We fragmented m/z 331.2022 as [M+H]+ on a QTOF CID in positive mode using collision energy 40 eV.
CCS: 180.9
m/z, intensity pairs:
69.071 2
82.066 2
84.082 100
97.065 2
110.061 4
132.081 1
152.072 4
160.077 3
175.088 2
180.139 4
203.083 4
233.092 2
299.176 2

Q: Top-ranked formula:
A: C19H26N2O3
Q: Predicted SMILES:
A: COC(=O)c1cccc(NC2CCN(C(=O)CC3CCC3)CC2)c1
Q: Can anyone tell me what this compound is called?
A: methyl 3-{[1-(2-cyclobutylacetyl)piperidin-4-yl]amino}benzoate
